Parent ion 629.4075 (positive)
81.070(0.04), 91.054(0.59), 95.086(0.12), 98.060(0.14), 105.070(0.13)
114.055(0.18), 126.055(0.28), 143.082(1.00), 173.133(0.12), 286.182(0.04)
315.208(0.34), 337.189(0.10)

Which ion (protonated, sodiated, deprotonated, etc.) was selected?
[2M+H]+
Deduce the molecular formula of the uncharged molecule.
C19H26N2O2
What's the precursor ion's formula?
C38H53N4O4+
Anything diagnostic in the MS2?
91.054 = benzyl/tropylium
Which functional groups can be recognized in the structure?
amide; lactam; benzene ring
Give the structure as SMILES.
C1CC(=O)NCC1C(=O)NC1CCCCC1Cc1ccccc1
Instrument:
Bruker timsTOF Pro 2
CE:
60 eV
CCS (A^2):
250.2
